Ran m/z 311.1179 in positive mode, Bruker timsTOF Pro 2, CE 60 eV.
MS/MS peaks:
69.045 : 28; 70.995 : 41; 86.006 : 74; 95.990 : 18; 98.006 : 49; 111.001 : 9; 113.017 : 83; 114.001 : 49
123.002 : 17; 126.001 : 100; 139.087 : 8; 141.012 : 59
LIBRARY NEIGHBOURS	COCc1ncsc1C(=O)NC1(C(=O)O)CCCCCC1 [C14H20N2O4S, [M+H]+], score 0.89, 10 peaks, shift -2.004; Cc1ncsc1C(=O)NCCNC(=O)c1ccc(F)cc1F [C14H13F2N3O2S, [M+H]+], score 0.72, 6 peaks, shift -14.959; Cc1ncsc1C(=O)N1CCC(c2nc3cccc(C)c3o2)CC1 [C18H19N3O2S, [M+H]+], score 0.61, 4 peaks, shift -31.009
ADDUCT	[M+H]+
NEUTRAL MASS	310.1100
CANDIDATE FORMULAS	C13H18N4O3S (+2.1 ppm), C18H15FN2O2 (-3.7 ppm), C10H16F2N4O5 (+5.6 ppm), C10H20Cl2N6O (+9.9 ppm); 45 CHNOPSFCl formulas within 10 ppm
FORMULA	C13H18N4O3S
GROUPS	amide; methoxy; thiazole
SMILES	CCc1nc(C(C)(C)NC(=O)c2scnc2COC)no1
